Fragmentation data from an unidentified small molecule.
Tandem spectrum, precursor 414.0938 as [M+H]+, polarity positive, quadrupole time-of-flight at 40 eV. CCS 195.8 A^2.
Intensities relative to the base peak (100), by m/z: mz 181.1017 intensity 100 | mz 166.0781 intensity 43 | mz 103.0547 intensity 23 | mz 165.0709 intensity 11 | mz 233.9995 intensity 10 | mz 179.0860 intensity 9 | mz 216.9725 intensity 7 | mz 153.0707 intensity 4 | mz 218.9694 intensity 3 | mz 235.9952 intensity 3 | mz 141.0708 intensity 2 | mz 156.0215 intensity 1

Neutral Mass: 413.0852
Precursor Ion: C22H21ClNO3S+
Fragments: 233.9995 C8H9ClNO3S+, 181.1017 C14H13+, 103.0547 C8H7+
Formula: C22H20ClNO3S
Rdbe: 13
Groups: amide; benzene ring; aryl chloride
Smiles: CS(=O)(=O)c1ccc(Cl)c(C(=O)NC(Cc2ccccc2)c2ccccc2)c1
